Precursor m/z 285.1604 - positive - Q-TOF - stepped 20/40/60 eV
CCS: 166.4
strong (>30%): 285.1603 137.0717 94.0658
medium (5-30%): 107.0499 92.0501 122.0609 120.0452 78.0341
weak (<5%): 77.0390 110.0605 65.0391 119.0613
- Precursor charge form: [M+H]+
- what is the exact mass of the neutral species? 284.1525
- Ion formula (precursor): C17H21N2O2+
- What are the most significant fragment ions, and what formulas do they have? 137.0717 C7H9N2O+, 122.0609 C7H8NO+, 107.0499 C7H7O+, 94.0658 C6H8N+, 92.0501 C6H6N+
- What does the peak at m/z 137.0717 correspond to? C7H9N2O+
- Which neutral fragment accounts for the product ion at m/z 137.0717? C10H12O
- Signature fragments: 107.0499 = hydroxybenzyl; 77.0390 = phenyl
- Determine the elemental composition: C17H20N2O2
- Number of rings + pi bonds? 9
- Functional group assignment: amide; phenol; benzene ring; pyridine
- Output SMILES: Cc1cncc(C(=O)NC(C)CCc2ccc(O)cc2)c1
